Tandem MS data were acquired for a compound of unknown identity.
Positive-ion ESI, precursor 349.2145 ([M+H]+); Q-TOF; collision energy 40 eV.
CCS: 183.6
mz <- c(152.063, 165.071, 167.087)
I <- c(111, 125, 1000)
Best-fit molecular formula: C20H24N6
Inferred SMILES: N1(C(c2ccccc2)c2ccccc2)CCN(Cc2nnn(C)n2)CC1
